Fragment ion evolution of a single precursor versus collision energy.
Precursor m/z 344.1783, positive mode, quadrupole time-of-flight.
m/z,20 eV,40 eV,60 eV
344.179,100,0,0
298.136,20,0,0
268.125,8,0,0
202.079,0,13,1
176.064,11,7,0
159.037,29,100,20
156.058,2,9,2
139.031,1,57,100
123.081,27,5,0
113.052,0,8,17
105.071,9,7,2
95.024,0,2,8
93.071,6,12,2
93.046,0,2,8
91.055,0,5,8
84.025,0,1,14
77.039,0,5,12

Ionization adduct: [M+H]+
Major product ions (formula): 298.136 C14H18F2N3O2+, 202.079 C8H10F2N3O+, 176.064 C6H8F2N3O+, 159.037 C6H5F2N2O+
Give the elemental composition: C16H23F2N3O3
Compound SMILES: CCOC1CC(NC(=O)c2ccnn2CC(F)F)C12CCOCC2
